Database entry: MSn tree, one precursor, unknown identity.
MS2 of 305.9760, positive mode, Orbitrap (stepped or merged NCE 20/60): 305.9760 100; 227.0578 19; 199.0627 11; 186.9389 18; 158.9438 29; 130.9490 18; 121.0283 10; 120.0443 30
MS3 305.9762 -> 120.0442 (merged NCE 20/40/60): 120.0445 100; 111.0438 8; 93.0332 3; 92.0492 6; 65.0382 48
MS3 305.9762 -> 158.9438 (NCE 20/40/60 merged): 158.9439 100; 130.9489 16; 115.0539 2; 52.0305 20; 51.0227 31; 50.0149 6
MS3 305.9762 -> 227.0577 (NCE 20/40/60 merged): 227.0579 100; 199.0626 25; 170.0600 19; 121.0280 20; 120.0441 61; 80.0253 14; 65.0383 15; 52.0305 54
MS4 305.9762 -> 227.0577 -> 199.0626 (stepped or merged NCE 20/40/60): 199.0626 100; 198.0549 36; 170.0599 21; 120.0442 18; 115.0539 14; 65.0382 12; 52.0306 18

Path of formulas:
C13H9BrNO3+ -(Br)-> C13H9NO3+ -(CO)-> C12H9NO2+
Q: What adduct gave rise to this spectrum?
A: [M+H]+
Q: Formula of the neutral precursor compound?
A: C13H8BrNO3
Q: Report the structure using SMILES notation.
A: Oc1ccc(-c2nc3cc(O)cc(Br)c3o2)cc1
